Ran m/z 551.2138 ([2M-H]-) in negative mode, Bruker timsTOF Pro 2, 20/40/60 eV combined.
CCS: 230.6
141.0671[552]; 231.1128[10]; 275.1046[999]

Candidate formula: C14H16N2O4. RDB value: 8. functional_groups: carboxylic acid, benzene ring. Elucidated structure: CC(C)(C)c1noc(=O)n1Cc1cccc(C(=O)O)c1.
